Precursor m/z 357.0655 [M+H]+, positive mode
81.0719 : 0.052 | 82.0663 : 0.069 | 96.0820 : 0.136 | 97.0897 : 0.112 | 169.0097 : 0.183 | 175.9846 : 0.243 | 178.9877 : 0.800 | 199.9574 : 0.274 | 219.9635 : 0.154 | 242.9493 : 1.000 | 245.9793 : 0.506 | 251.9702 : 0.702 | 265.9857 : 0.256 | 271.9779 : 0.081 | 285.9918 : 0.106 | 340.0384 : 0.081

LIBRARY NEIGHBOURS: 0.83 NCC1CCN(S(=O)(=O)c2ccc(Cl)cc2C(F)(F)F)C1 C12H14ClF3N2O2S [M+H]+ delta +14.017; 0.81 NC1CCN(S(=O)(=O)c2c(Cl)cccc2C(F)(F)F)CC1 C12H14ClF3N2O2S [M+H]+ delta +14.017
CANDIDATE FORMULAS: C13H16ClF3N2O2S (+2.6 ppm), C19H8F4N2O (+2.7 ppm), C13H19ClF2N2OS2 (-3.7 ppm), C10H13N8O3PS (+3.7 ppm), C9H19Cl2FN2O7 (+8.1 ppm); 142 CHNOPSFCl formulas within 10 ppm
FORMULA: C13H16ClF3N2O2S
PRECURSOR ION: C13H17ClF3N2O2S+
RDBE: 5
SMILES: CC1CC(N)CCN1S(=O)(=O)c1ccc(Cl)cc1C(F)(F)F
NAME: 1-[4-chloro-2-(trifluoromethyl)benzenesulfonyl]-2-methylpiperidin-4-amine
INSTRUMENT: Bruker timsTOF Pro 2
COLLISION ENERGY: 40 eV
CCS: 172.7
